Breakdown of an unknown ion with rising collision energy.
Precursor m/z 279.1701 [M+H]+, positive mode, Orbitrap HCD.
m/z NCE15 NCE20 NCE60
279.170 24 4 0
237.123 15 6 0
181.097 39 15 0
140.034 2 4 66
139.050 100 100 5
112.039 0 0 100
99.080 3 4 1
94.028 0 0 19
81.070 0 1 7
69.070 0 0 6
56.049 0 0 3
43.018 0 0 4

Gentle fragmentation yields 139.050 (C6H7N2O2+) as the main ion, while stronger fragmentation makes 112.039 (C5H6NO2+) the main ion.
Question: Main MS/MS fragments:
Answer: 237.123 C12H17N2O3+; 181.097 C9H13N2O2+; 139.050 C6H7N2O2+; 112.039 C5H6NO2+; 94.028 C5H4NO+
Question: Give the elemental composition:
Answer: C15H22N2O3
Question: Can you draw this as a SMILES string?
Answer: CC(C)Oc1cccc(C(=O)NC2(C)CCOCC2)n1
